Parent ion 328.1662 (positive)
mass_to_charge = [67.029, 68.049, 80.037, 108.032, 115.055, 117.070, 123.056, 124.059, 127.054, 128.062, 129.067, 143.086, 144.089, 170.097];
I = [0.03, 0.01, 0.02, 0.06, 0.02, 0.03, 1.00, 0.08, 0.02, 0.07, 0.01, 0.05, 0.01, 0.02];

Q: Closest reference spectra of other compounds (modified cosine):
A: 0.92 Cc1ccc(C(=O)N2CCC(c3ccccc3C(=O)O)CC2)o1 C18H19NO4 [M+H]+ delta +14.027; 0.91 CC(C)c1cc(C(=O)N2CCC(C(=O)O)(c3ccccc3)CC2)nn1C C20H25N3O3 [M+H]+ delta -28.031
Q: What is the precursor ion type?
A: [M+H]+
Q: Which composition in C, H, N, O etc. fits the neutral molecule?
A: C18H21N3O3
Q: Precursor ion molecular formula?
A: C18H22N3O3+
Q: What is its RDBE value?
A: 10
Q: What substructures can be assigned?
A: carboxylic acid, amide, benzene ring, piperidine, pyrazole
Q: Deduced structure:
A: CCc1cc(C(=O)N2CCC(c3ccccc3C(=O)O)CC2)n[nH]1
Q: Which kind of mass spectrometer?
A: Bruker timsTOF Pro 2
Q: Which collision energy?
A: 60 eV
Q: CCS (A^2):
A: 181.4
